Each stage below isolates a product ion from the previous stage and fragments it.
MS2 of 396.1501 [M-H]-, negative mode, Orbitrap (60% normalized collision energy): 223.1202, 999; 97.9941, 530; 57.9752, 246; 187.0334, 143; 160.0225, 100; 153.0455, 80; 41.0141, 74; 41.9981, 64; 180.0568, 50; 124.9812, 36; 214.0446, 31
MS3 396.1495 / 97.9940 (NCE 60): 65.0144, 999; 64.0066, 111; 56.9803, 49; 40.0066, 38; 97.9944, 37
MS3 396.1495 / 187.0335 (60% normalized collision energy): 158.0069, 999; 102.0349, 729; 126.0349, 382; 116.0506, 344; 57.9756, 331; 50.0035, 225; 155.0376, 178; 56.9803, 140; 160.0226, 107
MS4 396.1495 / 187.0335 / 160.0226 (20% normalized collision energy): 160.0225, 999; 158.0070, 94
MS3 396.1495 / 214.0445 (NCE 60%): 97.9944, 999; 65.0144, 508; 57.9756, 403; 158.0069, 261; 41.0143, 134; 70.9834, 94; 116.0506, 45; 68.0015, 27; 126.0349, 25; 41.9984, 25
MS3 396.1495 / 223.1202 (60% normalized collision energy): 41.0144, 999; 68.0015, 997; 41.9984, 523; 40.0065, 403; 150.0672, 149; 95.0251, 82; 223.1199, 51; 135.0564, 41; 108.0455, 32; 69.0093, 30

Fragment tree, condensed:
C20H22N5O2S-, minus C17H20N3O2 gives C3H2N2S-
C20H22N5O2S-, minus C10H15N3O2 gives C10H7N2S-, minus CHN gives C9H6NS-
C20H22N5O2S-, minus C9H14N2O2 gives C11H8N3S-
FORMULA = C20H23N5O2S
SMILES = C(#N)c1ccc(Cc2cnc(NC(=O)C3CCN(C(=O)N(C)C)CC3)s2)cc1
